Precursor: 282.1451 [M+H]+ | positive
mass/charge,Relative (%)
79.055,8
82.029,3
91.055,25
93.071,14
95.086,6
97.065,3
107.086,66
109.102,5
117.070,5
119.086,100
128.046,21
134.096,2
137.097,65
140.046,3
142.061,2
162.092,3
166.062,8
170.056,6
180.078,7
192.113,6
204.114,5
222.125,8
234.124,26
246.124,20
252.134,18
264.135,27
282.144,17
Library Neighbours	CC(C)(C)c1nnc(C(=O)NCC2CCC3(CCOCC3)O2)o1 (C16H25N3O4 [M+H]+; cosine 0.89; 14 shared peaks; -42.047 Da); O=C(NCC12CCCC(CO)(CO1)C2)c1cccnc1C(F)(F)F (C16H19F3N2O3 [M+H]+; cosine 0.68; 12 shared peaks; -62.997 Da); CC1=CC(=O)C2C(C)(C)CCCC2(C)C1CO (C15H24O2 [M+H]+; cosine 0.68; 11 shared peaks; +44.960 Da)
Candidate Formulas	C13H19N3O4 (+1.0 ppm), C16H18F3N (-4.7 ppm), C11H24NO5P (-4.9 ppm); 16 CHNOPSFCl formulas within 10 ppm
Formula	C13H19N3O4
Fragments	264.135 C13H18N3O3+; 234.124 C12H16N3O2+; 137.097 C9H13O+; 119.086 C9H11+; 107.086 C8H11+
Rdbe	6
Smiles	Cc1nc(C(=O)NCC2CCC3(CCOCC3)O2)no1
Instrument	Bruker timsTOF Pro 2
Collision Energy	20 eV
Ccs	163.9
